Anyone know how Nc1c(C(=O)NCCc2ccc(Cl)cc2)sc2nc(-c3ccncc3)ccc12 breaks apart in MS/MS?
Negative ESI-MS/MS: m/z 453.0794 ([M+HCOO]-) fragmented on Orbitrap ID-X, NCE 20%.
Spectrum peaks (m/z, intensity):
strong (>30%): 226.0436 407.0731
medium (5-30%): 269.0492
